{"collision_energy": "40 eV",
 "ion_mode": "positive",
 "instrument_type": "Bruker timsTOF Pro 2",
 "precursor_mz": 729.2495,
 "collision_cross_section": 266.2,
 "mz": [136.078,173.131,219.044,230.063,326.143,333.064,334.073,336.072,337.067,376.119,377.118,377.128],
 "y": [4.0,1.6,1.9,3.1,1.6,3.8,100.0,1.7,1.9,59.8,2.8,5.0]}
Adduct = [2M+Na]+
Formula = C17H23NO5S
Name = 2-[N-(oxan-4-yl)-1-[4-(propane-2-sulfinyl)phenyl]formamido]acetic acid
Smiles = C1CC(N(CC(=O)O)C(=O)c2ccc(S(=O)C(C)C)cc2)CCO1
